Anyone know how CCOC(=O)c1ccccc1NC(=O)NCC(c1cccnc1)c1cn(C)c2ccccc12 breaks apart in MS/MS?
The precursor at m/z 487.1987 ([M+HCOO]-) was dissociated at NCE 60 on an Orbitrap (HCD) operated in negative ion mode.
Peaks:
41.9981 3 CNO-
44.9977 24 CHO2-
92.0499 5 C6H6N-
136.0396 14
161.0348 100
164.0708 3
